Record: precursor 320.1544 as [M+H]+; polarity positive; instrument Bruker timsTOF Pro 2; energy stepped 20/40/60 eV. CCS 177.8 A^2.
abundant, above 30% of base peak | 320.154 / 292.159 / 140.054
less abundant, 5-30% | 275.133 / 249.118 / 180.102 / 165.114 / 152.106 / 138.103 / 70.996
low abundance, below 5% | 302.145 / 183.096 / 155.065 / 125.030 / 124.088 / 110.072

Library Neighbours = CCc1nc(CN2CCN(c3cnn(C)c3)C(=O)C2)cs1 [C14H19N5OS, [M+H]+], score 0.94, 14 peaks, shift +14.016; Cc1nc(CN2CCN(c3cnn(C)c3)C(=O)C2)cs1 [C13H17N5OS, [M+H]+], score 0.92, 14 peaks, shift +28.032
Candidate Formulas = C15H21N5OS (+1.4 ppm), C12H22FN5O2S (-2.2 ppm), C10H16F3N9 (-3.0 ppm), C14H25NO5S (+5.6 ppm), C7H20ClF2N9O (+7.5 ppm); 32 CHNOPSFCl formulas within 10 ppm
Formula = C15H21N5OS
Name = 1-(1-methyl-1H-pyrazol-4-yl)-4-[(2-propyl-1,3-thiazol-4-yl)methyl]piperazin-2-one
Smiles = CCCc1nc(CN2CCN(c3cnn(C)c3)C(=O)C2)cs1
